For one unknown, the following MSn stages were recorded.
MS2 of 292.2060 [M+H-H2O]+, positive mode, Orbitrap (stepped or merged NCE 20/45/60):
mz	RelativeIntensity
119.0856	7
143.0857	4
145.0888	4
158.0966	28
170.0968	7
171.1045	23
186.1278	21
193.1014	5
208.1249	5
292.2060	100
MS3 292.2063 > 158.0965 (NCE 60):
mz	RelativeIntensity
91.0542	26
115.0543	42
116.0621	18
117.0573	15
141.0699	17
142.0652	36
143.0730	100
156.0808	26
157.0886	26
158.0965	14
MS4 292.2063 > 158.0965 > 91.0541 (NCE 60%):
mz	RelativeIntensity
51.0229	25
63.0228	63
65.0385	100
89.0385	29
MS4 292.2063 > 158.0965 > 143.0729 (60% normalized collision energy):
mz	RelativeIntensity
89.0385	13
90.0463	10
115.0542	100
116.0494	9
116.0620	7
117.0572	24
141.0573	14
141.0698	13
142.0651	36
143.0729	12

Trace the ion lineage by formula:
C21H26N+ -(C10H14)-> C11H12N+ -(C4H5N)-> C7H7+
C21H26N+ -(C10H14)-> C11H12N+ -(CH3)-> C10H9N+
- Formula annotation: C21H27NO
- Any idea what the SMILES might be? Cc1cc(C)cc(C(O)(c2cc(C)cc(C)c2)C2CCCN2)c1
